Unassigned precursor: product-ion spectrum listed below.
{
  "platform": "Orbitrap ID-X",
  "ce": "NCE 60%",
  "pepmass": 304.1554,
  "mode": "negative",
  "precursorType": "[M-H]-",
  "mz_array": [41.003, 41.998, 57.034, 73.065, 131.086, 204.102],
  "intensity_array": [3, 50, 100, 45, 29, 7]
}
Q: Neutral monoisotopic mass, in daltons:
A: 305.1627
Q: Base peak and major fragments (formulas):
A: 57.034 C3H5O-; 41.998 CNO-; 41.003 C2HO-
Q: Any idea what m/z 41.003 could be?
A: C2HO-
Q: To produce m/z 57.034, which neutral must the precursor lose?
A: C14H17NO3
Q: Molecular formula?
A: C17H23NO4
Q: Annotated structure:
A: O(C(=O)N1CC(C(=O)O)C(c2ccc(C)cc2)C1)C(C)(C)C
